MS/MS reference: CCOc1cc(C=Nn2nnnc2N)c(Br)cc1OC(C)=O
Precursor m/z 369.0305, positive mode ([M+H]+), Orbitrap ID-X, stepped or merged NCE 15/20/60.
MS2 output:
{43.029  20 / 86.046  16 "CH4N5+" / 192.064  22 / 200.954  16 "C7H6BrO2+" / 228.986  16 "C9H10BrO2+" / 241.980  21 "C9H9BrNO2+" / 299.013  100 / 369.030  20 "C12H14BrN6O3+"}
